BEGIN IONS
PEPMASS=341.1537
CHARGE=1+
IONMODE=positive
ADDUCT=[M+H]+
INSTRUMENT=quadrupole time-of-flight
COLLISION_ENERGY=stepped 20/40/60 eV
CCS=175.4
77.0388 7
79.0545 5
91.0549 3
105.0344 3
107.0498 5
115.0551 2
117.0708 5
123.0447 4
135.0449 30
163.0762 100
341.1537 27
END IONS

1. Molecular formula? C16H24N2O4S
2. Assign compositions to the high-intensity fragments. 163.0762 C10H11O2+, 135.0449 C8H7O2+, 107.0498 C7H7O+, 79.0545 C6H7+, 77.0388 C6H5+
3. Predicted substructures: secondary amine; sulfonamide; benzene ring; piperidine
4. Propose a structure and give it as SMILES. CS(=O)(=O)N1CCCC(NCc2cccc3c2OCCCO3)C1
